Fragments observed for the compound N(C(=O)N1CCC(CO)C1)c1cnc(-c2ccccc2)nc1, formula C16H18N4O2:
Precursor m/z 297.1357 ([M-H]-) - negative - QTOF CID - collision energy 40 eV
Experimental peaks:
170.0718/100 "C10H8N3-", 196.0512/82 "C11H6N3O-", 98.0611/19 "C5H8NO-", 143.0618/5, 297.1352/5 "C16H17N4O2-", 198.0659/5 "C11H8N3O-", 168.0558/3 "C10H6N3-"
Ion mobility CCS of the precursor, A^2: 174.7
